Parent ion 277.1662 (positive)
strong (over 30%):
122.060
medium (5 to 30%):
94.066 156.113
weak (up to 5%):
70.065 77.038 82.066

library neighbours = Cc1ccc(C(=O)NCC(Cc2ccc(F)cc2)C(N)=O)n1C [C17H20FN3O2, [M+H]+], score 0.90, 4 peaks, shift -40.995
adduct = [M+H]+
neutral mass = 276.1586
candidate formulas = C14H20N4O2 (+1.1 ppm), C14H28OS2 (+2.8 ppm), C12H19F3N4 (+9.9 ppm); 9 CHNOPSFCl formulas within 10 ppm
formula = C14H20N4O2
precursor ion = C14H21N4O2+
fragments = 156.113 C7H14N3O+; 122.060 C7H8NO+; 94.066 C6H8N+; 70.065 C4H8N+
smiles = Cc1cc(C)c(C(=O)N2CCC3C(C2)NC(=O)N3C)[nH]1
instrument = Bruker timsTOF Pro 2
collision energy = 40 eV
ccs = 160.9
